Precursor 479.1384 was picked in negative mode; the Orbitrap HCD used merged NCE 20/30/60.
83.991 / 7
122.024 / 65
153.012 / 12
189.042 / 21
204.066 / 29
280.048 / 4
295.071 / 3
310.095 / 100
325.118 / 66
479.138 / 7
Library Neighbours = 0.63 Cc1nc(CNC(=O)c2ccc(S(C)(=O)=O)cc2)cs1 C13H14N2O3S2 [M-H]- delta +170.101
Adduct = [M-H]-
Formula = C24H24N4O5S
Fragments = 325.118 C18H17N2O4-, 310.095 C17H14N2O4-, 153.012 C6H5N2OS-, 83.991 C3H2NS-
Class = Organooxygen compounds / Ethers
Smiles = c1c(Oc2ccnc3cc(OC)c(OC)cc23)ccc(NC(=O)NC(C)c2nccs2)c1OC
